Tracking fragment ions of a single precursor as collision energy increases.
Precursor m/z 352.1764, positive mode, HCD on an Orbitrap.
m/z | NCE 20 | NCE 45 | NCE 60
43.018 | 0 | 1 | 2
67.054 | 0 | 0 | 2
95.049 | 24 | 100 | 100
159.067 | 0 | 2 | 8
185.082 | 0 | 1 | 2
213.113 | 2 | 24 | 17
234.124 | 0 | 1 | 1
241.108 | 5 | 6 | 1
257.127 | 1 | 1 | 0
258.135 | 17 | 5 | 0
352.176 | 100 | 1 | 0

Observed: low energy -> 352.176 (C19H22N5O2+) base peak; high energy -> 95.049 (C6H7O+) base peak.
ADDUCT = [M+H]+
FRAGMENTS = 258.135 C13H16N5O+; 213.113 C12H13N4+; 95.049 C6H7O+
FORMULA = C19H21N5O2
NAME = N-[(5-METHYLFURAN-2-YL)METHYL]-1-{PYRIDO[2,3-B]PYRAZIN-7-YL}PIPERIDINE-4-CARBOXAMIDE
SMILES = Cc1ccc(CNC(=O)C2CCN(c3cnc4nccnc4c3)CC2)o1
